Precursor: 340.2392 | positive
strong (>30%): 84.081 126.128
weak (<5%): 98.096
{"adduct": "[M+H]+", "neutral_mass": "339.2311", "candidate_formulas": "C21H29N3O (+2.5 ppm), C11H30FN9S (-2.9 ppm), C10H29N9O4 (-6.9 ppm); 17 CHNOPSFCl formulas within 10 ppm", "formula": "C21H29N3O", "precursor_ion": "C21H30N3O+", "fragments": "126.128 C8H16N+; 84.081 C5H10N+", "diagnostic_ions": "84.081 = tetrahydropyridinium (piperidine type)", "groups": "amide; tertiary amine; benzene ring; piperidine", "name": "2-{methyl[1-(propan-2-yl)piperidin-4-yl]amino}-N-(naphthalen-1-yl)acetamide", "smiles": "CC(C)N1CCC(N(C)CC(=O)Nc2cccc3ccccc23)CC1", "instrument": "Bruker timsTOF Pro 2", "collision_energy": "40 eV", "ccs": "183.5"}
